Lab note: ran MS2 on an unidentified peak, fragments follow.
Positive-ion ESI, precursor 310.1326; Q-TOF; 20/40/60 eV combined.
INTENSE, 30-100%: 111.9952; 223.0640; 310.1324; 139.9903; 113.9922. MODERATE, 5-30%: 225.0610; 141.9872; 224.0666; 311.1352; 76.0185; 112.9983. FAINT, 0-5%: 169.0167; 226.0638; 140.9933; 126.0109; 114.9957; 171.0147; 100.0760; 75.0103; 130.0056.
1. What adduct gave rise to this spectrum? [M+H]+
2. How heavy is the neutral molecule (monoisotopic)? 309.1244
3. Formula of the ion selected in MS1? C15H21ClN3O2+
4. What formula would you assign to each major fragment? 223.0640 C11H12ClN2O+, 139.9903 C6H3ClNO+, 111.9952 C5H3ClN+
5. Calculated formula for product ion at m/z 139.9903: C6H3ClNO+
6. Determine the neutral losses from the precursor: C4H9NO (morpholine) to 223.0640
7. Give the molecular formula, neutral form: C15H20ClN3O2
8. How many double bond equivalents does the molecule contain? 7
9. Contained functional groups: amide; tertiary amine; pyridine; morpholine; pyrrolidine; aryl chloride
10. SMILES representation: O=C(c1ccc(Cl)cn1)N1CCCC1CN1CCOCC1
